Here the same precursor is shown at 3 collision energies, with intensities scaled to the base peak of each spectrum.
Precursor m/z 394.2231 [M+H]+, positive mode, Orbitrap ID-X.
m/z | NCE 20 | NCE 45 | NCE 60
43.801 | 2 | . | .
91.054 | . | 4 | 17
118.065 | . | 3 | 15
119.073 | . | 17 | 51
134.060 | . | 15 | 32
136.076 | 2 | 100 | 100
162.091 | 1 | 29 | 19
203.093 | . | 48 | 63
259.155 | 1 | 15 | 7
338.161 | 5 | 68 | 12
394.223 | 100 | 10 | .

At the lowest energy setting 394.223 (C22H28N5O2+) is the base peak; at the highest, 136.076 (C8H10NO+) is.
FRAGMENTS: 338.161 C18H20N5O2+; 259.155 C14H19N4O+; 203.093 C10H11N4O+; 162.091 C10H12NO+; 136.076 C8H10NO+; 134.060 C8H8NO+; 119.073 C8H9N+; 118.065 C8H8N+
FORMULA: C22H27N5O2
SMILES: CCC(C)n1ncn(-c2ccc(N3CCN(c4ccc(O)cc4)CC3)cc2)c1=O
